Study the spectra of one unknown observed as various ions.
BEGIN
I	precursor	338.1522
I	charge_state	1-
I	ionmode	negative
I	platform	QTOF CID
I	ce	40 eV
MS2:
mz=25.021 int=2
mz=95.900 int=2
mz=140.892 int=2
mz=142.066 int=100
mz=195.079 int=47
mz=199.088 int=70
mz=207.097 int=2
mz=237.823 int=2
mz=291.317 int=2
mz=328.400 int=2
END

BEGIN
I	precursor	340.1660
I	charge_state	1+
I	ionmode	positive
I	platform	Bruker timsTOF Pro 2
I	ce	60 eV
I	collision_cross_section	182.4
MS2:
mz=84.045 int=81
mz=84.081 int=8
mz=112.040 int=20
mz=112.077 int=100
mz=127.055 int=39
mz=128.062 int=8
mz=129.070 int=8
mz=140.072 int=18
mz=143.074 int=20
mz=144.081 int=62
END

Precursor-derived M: 339.1595 from 338.1522 as [M-H]-; 339.1587 from 340.1660 as [M+H]+.
FORMULA: C19H21N3O3
FRAGMENTS: from the [M-H]- precursor, 199.088 C12H11N2O-; 195.079 C9H11N2O3-; 142.066 C10H8N-
SMILES: CCN1CC(C(=O)NCC(=O)Nc2cccc3ccccc23)CC1=O
